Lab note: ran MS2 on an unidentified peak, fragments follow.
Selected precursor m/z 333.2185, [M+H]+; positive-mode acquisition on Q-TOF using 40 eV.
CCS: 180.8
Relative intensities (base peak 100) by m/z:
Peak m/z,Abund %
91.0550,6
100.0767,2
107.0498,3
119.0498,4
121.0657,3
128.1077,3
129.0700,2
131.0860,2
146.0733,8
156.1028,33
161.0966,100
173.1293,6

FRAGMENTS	173.1293 C8H17N2O2+; 161.0966 C11H13O+; 156.1028 C8H14NO2+; 146.0733 C10H10O+; 121.0657 C8H9O+; 119.0498 C8H7O+; 91.0550 C7H7+
DIAGNOSTIC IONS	91.0550 = benzyl/tropylium
FORMULA	C19H28N2O3
SMILES	COc1cccc2c1CCCC2NCC1CCC(C(=O)N(C)C)O1
